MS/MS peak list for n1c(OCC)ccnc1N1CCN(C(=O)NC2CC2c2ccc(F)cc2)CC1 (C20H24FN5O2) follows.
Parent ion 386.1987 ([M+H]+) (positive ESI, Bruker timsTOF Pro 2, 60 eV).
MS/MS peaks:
207.0883 7
166.0977 3
165.0779 19
164.0825 31
138.0668 100
136.0874 4
136.0509 5
135.0605 5
133.0456 3
121.0401 6
115.0547 5
113.0715 5
112.0511 5
110.0717 4
109.0453 4
96.0448 30
95.0245 27
71.0604 5
70.0654 6
70.0287 9
